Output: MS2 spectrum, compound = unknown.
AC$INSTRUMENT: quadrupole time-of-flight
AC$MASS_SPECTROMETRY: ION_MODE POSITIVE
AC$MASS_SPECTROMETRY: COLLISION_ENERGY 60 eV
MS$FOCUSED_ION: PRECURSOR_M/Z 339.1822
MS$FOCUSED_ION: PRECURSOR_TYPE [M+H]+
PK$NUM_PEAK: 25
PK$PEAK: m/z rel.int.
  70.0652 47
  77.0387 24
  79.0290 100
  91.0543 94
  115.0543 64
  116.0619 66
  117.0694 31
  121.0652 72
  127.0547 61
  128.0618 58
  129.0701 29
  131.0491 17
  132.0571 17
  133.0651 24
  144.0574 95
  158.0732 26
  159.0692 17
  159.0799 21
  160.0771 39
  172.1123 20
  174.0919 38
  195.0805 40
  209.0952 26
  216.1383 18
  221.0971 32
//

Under [M+H]+, neutral M equals 339.1822 - 1.0073 = 338.1749 Da.
Of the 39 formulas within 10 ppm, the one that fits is C19H22N4O2 (+1.9 ppm, RDBE 11).
Annotated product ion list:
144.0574 C8H6N3+, loss of C11H17NO2
127.0547 C10H7+, loss of C9H16N4O2
121.0652 C8H9O+, loss of C11H14N4O
116.0619 C9H8+, loss of C10H15N4O2
115.0543 C9H7+, loss of C10H16N4O2
91.0543 C7H7+, loss of C12H16N4O2; benzyl/tropylium
79.0290 C4H3N2+, loss of C15H20N2O2
The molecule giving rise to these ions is c1ccc(C2C(NC(=O)c3cnccn3)CCN2C2CC2)cc1OC (C19H22N4O2).
